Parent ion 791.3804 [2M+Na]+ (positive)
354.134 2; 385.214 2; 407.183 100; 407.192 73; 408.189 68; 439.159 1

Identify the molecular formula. C18H26F2N4O3. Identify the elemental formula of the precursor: C36H52F4N8NaO6+. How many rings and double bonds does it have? 7. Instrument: Bruker timsTOF Pro 2. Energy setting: 40 eV. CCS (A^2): 279.5.
